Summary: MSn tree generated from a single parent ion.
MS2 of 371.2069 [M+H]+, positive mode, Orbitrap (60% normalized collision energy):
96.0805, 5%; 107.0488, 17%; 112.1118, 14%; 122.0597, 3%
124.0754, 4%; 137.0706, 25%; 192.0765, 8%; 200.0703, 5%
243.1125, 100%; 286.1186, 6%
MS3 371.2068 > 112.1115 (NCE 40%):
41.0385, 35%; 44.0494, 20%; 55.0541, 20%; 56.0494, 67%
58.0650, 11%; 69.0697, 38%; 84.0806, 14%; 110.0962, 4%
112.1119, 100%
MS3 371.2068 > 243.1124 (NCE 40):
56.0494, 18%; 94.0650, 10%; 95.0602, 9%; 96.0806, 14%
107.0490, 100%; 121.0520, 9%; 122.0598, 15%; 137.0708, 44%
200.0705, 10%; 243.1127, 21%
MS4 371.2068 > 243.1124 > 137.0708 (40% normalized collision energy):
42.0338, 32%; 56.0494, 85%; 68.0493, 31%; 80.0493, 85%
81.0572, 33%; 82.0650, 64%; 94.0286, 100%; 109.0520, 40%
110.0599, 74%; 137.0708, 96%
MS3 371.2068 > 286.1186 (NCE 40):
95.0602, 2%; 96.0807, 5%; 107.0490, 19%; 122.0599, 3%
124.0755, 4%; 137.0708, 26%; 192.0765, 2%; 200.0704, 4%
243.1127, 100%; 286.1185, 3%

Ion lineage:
C20H27N4O3+ -(C13H13N3O3)-> C7H14N+
C20H27N4O3+ -(C6H12N2O)-> C14H15N2O2+ -(C7H6O)-> C7H9N2O+
C20H27N4O3+ -(C5H11N)-> C15H16N3O3+
Formula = C20H26N4O3
Smiles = CN1C(=O)NC(c2ccc(O)cc2)C2=C1CN(CCN1CCCCC1)C2=O
